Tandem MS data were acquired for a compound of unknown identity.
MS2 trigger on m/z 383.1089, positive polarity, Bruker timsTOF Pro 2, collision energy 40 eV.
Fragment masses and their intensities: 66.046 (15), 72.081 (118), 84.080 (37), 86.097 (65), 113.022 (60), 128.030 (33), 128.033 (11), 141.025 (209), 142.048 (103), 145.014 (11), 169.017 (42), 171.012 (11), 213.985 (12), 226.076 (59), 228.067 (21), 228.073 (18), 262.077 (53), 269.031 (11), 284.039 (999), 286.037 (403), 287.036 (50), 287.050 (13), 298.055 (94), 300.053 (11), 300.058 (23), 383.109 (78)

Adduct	[M+H]+
Formula	C17H17ClF2N4O2
Smiles	n1(-c2ccc(F)cc2F)ncc(N2CCCN(CC)C(=O)C2)c(Cl)c1=O
